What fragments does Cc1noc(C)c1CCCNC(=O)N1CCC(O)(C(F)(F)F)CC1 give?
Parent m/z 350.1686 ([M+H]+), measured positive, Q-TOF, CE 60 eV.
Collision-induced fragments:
| MZ | Height | Annotation |
| ---: | ---: | ---: |
| 77.020 | 13 | C3H3F2+ |
| 85.045 | 11 |  |
| 103.036 | 34 | C5H5F2+ |
| 112.056 | 18 |  |
| 115.036 | 22 | C3H6F3O+ |
| 132.063 | 100 | C6H8F2N+ |
| 152.069 | 82 | C6H9F3N+ |
| 170.080 | 29 | C6H11F3NO+ |
Collision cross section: 174.6
